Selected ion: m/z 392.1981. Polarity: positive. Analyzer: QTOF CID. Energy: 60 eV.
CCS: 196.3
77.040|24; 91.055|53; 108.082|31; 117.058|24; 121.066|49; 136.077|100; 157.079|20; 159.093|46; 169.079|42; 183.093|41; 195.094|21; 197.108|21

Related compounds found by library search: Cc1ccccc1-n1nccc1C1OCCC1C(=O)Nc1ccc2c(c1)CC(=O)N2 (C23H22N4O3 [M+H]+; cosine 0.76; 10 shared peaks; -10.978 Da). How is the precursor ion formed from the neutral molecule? [M+H]+. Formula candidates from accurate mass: C23H25N3O3 (+3.1 ppm), C12H27F2N5O7 (+7.6 ppm), C17H27F6NO2 (-9.6 ppm); 77 CHNOPSFCl formulas within 10 ppm. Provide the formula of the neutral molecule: C23H25N3O3. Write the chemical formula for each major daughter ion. 183.093 C12H11N2+, 169.079 C11H9N2+, 159.093 C10H11N2+, 136.077 C8H10NO+, 121.066 C8H9O+, 108.082 C7H10N+, 91.055 C7H7+, 77.040 C6H5+. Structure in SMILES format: Cc1ccccc1-n1nccc1C1OCCC1C(=O)Nc1ccc(C)c(O)c1C.
